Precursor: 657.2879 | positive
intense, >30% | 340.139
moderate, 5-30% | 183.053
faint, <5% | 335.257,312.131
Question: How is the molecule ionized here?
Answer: [2M+Na]+
Question: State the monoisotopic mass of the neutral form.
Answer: 317.1488
Question: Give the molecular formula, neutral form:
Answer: C15H19N5O3
Question: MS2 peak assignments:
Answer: 340.139 C15H19N5NaO3+
Question: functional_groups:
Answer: amide; alcohol; pyridine; morpholine
Question: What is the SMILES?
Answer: CC1CN(C(=O)c2cn(Cc3ccccn3)nn2)CC(CO)O1
Question: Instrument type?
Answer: Bruker timsTOF Pro 2
Question: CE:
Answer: 20/40/60 eV combined
Question: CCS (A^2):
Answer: 267.4
